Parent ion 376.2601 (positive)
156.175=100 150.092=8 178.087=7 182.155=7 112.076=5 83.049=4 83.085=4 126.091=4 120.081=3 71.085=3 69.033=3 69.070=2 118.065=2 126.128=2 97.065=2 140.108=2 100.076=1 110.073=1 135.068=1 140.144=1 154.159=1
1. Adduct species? [M+H]+
2. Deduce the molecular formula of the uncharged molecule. C21H33N3O3
3. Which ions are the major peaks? 182.155 C11H20NO+; 178.087 C10H12NO2+; 156.175 C10H22N+; 150.092 C9H12NO+; 112.076 C6H10NO+
4. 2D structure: COCC(=O)Nc1cccc(CNC(=O)N2CCC(C)(C)CC(C)(C)C2)c1
5. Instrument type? Bruker timsTOF Pro 2
6. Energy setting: 40 eV
7. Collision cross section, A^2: 192.8
